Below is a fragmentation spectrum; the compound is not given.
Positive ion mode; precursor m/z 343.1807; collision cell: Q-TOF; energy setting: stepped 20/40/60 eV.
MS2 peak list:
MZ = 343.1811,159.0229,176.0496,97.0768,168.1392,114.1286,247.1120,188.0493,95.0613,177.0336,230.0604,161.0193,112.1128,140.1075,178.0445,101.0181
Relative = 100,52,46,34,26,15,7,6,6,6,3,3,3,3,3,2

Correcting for [M+H]+, the parent compound comes out at 343.1807 - 1.0073 = 342.1734 Da.
Elemental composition C15H26N4O3S (+2.5 ppm, RDBE 5), picked from 44 formulas within 10 ppm.
With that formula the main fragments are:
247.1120 C10H19N2O3S+, loss of C5H8N2
168.1392 C10H18NO+, loss of C5H9N3O2S
114.1286 C7H16N+, loss of C8H11N3O3S
97.0768 C5H9N2+, loss of C10H18N2O3S
95.0613 C5H7N2+, loss of C10H20N2O3S
Correct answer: Cc1nc(S(=O)(=O)NCCC(=O)N2CCCCCCC2)cn1C with formula C15H26N4O3S
